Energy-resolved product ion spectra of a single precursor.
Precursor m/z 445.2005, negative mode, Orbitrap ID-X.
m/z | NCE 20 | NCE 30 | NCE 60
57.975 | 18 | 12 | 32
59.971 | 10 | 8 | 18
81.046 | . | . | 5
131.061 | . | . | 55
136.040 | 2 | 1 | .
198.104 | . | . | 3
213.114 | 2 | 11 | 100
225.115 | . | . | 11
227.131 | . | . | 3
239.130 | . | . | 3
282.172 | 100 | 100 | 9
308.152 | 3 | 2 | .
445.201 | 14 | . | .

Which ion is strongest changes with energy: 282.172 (C16H20N5-) at the low end, 213.114 (C12H13N4-) at the high end.
{"adduct": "[M-H]-", "formula": "C24H26N6O3", "smiles": "Cc1ccc(Nc2nc(C)cc(N3CCN(C(=O)Nc4ccc5c(c4)OCO5)CC3)n2)cc1", "name": "N-(2H-1,3-BENZODIOXOL-5-YL)-4-{6-METHYL-2-[(4-METHYLPHENYL)AMINO]PYRIMIDIN-4-YL}PIPERAZINE-1-CARBOXAMIDE"}
